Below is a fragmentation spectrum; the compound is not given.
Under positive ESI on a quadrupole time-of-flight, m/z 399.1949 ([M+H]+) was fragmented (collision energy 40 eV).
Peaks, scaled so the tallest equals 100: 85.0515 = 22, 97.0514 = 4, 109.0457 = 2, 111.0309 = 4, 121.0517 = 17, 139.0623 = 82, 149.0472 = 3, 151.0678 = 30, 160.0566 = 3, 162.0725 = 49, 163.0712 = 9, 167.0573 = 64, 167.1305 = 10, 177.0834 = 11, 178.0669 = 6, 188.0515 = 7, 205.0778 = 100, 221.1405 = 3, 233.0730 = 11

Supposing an [M+H]+ ion, M works out to 399.1949 - 1.0073 = 398.1876 Da.
Within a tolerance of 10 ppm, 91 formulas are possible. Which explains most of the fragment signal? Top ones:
C21H27N4O2P +1.2 ppm, 86%
C11H25F2N10O2P +2.2 ppm, 81%
C20H23FN6O2 +2.4 ppm, 98%
A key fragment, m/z 109.0457, matches C7H6F+ derived from C20H23FN6O2 and has no counterpart in C21H27N4O2P.
Formula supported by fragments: C20H23FN6O2, +2.4 ppm, RDBE 12.
Interpretation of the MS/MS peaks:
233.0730 C12H10FN2O2+, loss of C8H14N4
205.0778 C11H10FN2O+, loss of C9H14N4O
177.0834 C10H10FN2+, loss of C10H14N4O2
151.0678 C8H8FN2+, loss of C12H16N4O2
85.0515 C2H5N4+, loss of C18H19FN2O2
Annotation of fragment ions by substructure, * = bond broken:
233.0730 *C(=O)CCc1nc(-c2ccc(F)c(C)c2)no1
205.0778 *CCc1nc(-c2ccc(F)c(C)c2)no1
85.0515 *Nc1ncn(*)n1
Match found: C20H23FN6O2 / N(C(=O)CCc1nc(-c2ccc(F)c(C)c2)no1)c1ncn(C2CCCCC2)n1
